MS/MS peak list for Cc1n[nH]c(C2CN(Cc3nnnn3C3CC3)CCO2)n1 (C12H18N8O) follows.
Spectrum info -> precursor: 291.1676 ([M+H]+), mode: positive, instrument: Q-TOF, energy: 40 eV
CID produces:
m/z (Th), RelativeIntensity
84.045, 63
84.056, 22
98.061, 234
110.072, 999
122.072, 34
134.073, 54
151.098, 111
153.114, 238
163.098, 35
181.109, 459
Ion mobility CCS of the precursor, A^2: 164.6
